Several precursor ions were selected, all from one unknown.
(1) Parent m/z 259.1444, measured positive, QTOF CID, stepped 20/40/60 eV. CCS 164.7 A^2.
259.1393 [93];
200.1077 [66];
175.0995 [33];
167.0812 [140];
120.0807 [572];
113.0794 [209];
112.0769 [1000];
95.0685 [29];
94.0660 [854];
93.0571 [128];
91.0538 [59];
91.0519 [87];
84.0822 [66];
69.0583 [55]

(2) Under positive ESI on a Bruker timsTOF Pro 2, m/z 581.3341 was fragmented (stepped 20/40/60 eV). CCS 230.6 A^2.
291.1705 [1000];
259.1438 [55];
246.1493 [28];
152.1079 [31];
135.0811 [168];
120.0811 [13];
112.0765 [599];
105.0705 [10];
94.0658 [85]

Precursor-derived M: 290.1633 from 259.1444 as [M+H-CH3OH]+, 290.1634 from 581.3341 as [2M+H]+.
FORMULA: C16H22N2O3
FRAGMENTS: from the [2M+H]+ precursor, 291.1705 C16H23N2O3+; 259.1438 C15H19N2O2+; 135.0811 C9H11O+; 112.0765 C6H10NO+; 94.0658 C6H8N+
SMILES: COCc1ccc(CNC(=O)C2CC3OCCC3N2)cc1
